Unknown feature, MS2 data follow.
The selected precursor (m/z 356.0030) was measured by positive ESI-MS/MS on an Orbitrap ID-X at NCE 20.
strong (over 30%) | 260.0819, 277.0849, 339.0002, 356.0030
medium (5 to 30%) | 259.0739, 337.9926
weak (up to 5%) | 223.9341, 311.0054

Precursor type [M+H]+; M(neutral) = 356.0030 - 1.0073 = 354.9957 Da.
Elemental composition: C16H10BrN3O2, +0.2 ppm, RDBE 13.
What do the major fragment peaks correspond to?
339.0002 C16H10BrN3O+, loss of HO
337.9926 C16H9BrN3O+, loss of water (H2O)
277.0849 C16H11N3O2+, loss of a bromine radical (Br)
260.0819 C16H10N3O+, loss of BrHO
259.0739 C16H9N3O+, loss of BrH2O
Fragments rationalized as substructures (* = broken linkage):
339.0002 *c1[nH]c2cc(Br)ccc2c1-c1[nH]c2ccccc2c1N=O
337.9926 *c1[nH]c2cc(Br)ccc2c1-c1[nH]c2ccccc2c1N=O
277.0849 *c1ccc2c(-c3[nH]c4ccccc4c3N=O)c(O)[nH]c2c1
260.0819 *c1ccc2c(-c3[nH]c4ccccc4c3N=O)c(*)[nH]c2c1
Pretty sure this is O=Nc1c(-c2c(O)[nH]c3cc(Br)ccc23)[nH]c2ccccc12 - formula checks out as C16H10BrN3O2.
